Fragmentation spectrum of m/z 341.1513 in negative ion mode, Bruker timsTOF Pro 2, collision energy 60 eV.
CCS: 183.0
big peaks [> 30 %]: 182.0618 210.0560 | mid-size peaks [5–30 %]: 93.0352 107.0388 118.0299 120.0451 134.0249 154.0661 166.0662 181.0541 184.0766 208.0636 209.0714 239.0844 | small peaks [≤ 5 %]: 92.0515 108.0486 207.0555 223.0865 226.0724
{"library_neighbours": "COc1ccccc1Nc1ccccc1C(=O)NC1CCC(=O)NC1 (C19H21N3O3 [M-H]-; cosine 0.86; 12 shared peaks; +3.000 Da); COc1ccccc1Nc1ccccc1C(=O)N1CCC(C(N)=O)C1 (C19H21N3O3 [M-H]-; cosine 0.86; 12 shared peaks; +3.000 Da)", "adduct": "[M-H]-", "neutral_mass": "342.1580", "candidate_formulas": "C12H22N8O2S (-0.2 ppm), C19H22N2O4 (+1.8 ppm), C9H24Cl2N10 (+6.8 ppm), C14H28F2N2OS2 (-7.4 ppm); 55 CHNOPSFCl formulas within 10 ppm", "formula": "C19H22N2O4", "fragments": "210.0560 C13H8NO2-, 184.0766 C12H10NO-, 182.0618 C12H8NO-, 181.0541 C12H7NO-, 107.0388 C6H5NO-", "rdbe": "10", "groups": "amide; alcohol; methoxy; aniline nitrogen; benzene ring", "smiles": "COc1ccccc1Nc1ccccc1C(=O)NCC1(O)CCOC1"}
